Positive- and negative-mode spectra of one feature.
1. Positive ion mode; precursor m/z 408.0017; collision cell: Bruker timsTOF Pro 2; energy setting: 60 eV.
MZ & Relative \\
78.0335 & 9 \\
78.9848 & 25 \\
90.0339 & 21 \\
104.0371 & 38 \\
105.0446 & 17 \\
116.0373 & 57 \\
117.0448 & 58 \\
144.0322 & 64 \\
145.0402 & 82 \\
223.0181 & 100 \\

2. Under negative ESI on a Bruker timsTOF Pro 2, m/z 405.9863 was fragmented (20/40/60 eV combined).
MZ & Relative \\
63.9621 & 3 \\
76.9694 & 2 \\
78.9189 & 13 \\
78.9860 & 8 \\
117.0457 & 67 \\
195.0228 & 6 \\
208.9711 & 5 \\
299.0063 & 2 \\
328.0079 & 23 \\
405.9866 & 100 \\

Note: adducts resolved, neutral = 406.9944 from 408.0017 as [M+H]+; 406.9936 from 405.9863 as [M-H]-.
Suggest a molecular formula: C16H14BrN3O3S
MS2 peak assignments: from the [M+H]+ precursor, 223.0181 C9H7N2O3S+; 145.0402 C8H5N2O+; 144.0322 C8H4N2O+; 117.0448 C7H5N2+; 116.0373 C7H4N2+
Structure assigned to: N-(4-bromo-3-methylphenyl)-3-methanesulfonylimidazo[1,5-a]pyridine-1-carboxamide
Annotation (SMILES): Cc1cc(NC(=O)c2nc(S(C)(=O)=O)n3ccccc23)ccc1Br
